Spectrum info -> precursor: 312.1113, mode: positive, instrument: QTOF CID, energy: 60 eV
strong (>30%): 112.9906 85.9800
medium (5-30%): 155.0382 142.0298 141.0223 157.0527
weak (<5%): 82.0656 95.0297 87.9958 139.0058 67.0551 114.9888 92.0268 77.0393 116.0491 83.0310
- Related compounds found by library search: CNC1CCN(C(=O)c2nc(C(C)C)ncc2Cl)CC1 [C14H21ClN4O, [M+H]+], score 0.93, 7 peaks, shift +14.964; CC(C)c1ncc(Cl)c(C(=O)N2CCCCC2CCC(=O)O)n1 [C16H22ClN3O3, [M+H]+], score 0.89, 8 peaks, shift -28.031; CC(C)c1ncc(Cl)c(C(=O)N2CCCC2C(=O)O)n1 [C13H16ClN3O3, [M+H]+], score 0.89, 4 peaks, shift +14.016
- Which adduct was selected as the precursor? [M+H]+
- Molecular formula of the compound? C14H18ClN3O3
- IHD? 7
- Which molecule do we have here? 1-[5-chloro-2-(propan-2-yl)pyrimidine-4-carbonyl]piperidine-4-carboxylic acid
- Report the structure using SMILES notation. CC(C)c1ncc(Cl)c(C(=O)N2CCC(C(=O)O)CC2)n1
